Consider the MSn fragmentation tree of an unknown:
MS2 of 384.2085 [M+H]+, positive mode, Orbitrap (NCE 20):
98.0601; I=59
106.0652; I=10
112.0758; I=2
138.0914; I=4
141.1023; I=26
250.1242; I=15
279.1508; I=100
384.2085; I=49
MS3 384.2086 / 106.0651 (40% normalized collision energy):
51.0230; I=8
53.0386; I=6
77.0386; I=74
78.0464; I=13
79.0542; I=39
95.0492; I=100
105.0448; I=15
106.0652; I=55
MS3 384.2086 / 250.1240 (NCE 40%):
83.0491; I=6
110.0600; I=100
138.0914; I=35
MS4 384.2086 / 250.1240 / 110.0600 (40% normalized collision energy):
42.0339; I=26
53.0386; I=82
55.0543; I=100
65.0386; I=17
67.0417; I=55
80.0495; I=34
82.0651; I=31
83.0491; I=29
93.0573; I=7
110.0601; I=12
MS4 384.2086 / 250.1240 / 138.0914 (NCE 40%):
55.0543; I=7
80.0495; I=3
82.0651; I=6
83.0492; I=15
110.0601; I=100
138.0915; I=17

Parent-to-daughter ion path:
C22H27FN3O2+, minus C15H19FN2O2 gives C7H8N+
C22H27FN3O2+, minus C8H10N2 gives C14H17FNO2+, minus C8H9FO gives C6H8NO+
C22H27FN3O2+, minus C8H10N2 gives C14H17FNO2+, minus C6H5FO gives C8H12NO+
What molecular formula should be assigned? C22H26FN3O2
Class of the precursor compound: Organoheterocyclic compounds / Azaspirodecane derivatives
Biosynthetic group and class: Alkaloids; Tryptophan alkaloids
Structure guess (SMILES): C(COc1ccc(F)cc1)CN1CCC2(CC1)C(=O)NCN2c1ccccc1
What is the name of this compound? Spiramide
Name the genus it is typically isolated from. Spiraea
